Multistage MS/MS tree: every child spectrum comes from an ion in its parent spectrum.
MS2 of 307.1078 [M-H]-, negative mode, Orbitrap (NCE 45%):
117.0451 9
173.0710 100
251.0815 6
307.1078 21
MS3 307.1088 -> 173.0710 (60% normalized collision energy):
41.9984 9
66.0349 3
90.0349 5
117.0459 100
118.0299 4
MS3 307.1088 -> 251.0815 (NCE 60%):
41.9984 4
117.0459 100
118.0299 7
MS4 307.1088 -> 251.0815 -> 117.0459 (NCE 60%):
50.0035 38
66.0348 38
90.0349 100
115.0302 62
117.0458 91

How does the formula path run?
C18H15N2O3- -(C3H4O)-> C15H11N2O2-
Formula: C18H16N2O3
Smiles: O=c1oc(-c2ccc(NC(=O)CC)cc2)nc2c(C)cccc12
Name: N-[4-(8-methyl-4-oxo-4H-3,1-benzoxazin-2-yl)phenyl]propanamide
